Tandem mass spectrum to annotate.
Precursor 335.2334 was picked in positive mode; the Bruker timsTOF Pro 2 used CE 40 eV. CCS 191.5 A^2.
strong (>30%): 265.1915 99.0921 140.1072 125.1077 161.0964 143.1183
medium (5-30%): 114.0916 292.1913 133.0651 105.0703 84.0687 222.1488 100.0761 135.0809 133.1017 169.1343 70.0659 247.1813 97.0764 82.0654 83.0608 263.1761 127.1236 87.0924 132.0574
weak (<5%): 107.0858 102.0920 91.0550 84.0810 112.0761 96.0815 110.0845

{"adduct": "[M+H]+", "precursor_ion": "C19H31N2O3+", "fragments": "265.1915 C15H25N2O2+; 161.0964 C11H13O+; 140.1072 C8H14NO+; 125.1077 C7H13N2+; 99.0921 C5H11N2+", "formula": "C19H30N2O3", "smiles": "O=C(C(C)C)N1CCN(CC(O)COc2ccc(CC)cc2)CC1", "name": "1-{4-[3-(4-ethylphenoxy)-2-hydroxypropyl]piperazin-1-yl}-2-methylpropan-1-one"}
